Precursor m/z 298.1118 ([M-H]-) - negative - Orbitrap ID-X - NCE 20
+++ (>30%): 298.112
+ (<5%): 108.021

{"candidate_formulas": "C14H21NO4S (-0.2 ppm), C12H23F2NOS2 (+0.5 ppm), C11H22FNO5S (-4.0 ppm), C15H17N5S (-4.6 ppm); 15 CHNOPSFCl formulas within 5 ppm", "formula": "C14H21NO4S", "smiles": "O(CC)c1ccc(S(=O)(=O)NC(=O)CC(C)(C)C)cc1"}
